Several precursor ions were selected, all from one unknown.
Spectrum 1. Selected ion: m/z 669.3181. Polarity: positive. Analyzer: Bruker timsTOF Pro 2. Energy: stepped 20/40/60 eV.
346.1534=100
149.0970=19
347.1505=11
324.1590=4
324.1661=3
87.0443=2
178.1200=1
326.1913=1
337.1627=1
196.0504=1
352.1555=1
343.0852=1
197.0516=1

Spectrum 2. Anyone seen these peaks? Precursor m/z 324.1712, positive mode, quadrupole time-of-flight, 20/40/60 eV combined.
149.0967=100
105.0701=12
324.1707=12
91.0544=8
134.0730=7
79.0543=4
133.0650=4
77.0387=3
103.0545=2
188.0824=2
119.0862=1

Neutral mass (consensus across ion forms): 323.1644 from 669.3181 as [2M+Na]+; 323.1639 from 324.1712 as [M+H]+
Q: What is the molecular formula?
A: C19H21N3O2
Q: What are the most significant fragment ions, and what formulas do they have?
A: from the [M+H]+ precursor, 149.0967 C10H13O+, 134.0730 C7H8N3+, 133.0650 C9H9O+, 105.0701 C8H9+, 91.0544 C7H7+
Q: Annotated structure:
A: COc1c(C)cc(CN(C)c2nc3ccccc3c(=O)[nH]2)cc1C
